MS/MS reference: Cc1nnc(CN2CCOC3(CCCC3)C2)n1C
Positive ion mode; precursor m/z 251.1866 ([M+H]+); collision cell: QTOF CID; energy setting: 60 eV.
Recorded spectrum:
strong, over 30%: 79.0550 [C6H7+], 81.0707 [C6H9+], 154.1236 [C9H16NO+]. medium, 5 to 30%: 77.0392 [C6H5+], 86.0606 [C4H8NO+], 95.0864 [C7H11+], 98.0723 [C4H8N3+], 124.1132 [C8H14N+]. weak, up to 5%: 74.0614 [C3H8NO+], 91.0544 [C7H7+], 96.0819 [C6H10N+].
